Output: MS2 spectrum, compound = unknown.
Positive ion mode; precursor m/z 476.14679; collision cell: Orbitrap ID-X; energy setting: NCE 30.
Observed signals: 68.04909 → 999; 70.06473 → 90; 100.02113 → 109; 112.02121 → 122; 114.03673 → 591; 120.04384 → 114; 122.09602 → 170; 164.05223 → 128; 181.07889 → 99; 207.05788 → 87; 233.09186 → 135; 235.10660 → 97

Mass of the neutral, [M+H]+ basis: 476.14679 - 1.0073 = 475.1395 Da
Within 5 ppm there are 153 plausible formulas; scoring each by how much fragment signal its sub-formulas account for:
C13H24F3N9O3S2 -0.1 ppm, 100%
C15H22FN9O6S -0.6 ppm, 100%
C22H25N3O7S -3.8 ppm, 100%
Coverage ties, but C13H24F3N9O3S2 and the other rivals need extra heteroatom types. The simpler C22H25N3O7S is right (-3.8 ppm; RDBE 12).
How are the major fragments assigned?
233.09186 C12H13N2O3+, loss of C10H13NO4S
164.05223 C9H10NS+, loss of C13H16N2O7
122.09602 C8H12N+, loss of C14H14N2O7S
120.04384 C7H6NO+, loss of C15H20N2O6S
114.03673 C5H8NS+, loss of C17H18N2O7
112.02121 C5H6NS+, loss of C17H20N2O7
68.04909 C4H6N+, loss of C18H20N2O7S
This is Ertapenem (C22H25N3O7S): CC(O)C1C(=O)N2C(C(=O)O)=C(SC3CNC(C(=O)Nc4cccc(C(=O)O)c4)C3)C(C)C12
Class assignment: Organoheterocyclic compounds > Lactams > Beta lactams
